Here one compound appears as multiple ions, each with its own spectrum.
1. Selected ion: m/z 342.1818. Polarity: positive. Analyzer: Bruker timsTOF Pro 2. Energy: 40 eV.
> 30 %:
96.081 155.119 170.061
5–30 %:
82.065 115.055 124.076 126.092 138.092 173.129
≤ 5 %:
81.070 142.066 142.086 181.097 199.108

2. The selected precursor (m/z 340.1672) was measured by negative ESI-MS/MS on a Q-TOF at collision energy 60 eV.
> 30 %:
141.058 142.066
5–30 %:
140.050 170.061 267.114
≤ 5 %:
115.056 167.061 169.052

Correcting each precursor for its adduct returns 341.1745 from 342.1818 as [M+H]+, 341.1745 from 340.1672 as [M-H]-.
Formula	C19H23N3O3
Fragments	from the [M-H]- precursor, 267.114 C16H15N2O2-, 170.061 C11H8NO-, 142.066 C10H8N-, 141.058 C10H7N-, 140.050 C10H6N-
Smiles	CNC(=O)CC1(O)CCCN(C(=O)c2ccc(-c3ccccc3)[nH]2)C1
